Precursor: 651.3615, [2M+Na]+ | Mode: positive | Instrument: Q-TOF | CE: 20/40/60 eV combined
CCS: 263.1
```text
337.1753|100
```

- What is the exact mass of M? 314.1855
- Empirical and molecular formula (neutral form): C16H22N6O
- Major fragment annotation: 337.1753 C16H22N6NaO+
